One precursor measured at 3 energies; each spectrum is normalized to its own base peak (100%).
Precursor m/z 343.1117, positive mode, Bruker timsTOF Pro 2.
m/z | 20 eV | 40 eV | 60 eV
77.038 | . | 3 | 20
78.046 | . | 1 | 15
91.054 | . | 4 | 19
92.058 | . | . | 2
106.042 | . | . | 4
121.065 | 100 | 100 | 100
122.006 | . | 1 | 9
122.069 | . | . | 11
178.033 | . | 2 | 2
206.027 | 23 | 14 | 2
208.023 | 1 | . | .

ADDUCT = [M+H]+
FRAGMENTS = 206.027 C10H8NO2S+, 121.065 C8H9O+, 91.054 C7H7+, 78.046 C6H6+, 77.038 C6H5+
FORMULA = C18H18N2O3S
SMILES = COc1ccc(CNC(=O)c2ccc3c(c2)NC(=O)C(C)S3)cc1
NAME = N-[(4-methoxyphenyl)methyl]-2-methyl-3-oxo-3,4-dihydro-2H-1,4-benzothiazine-6-carboxamide
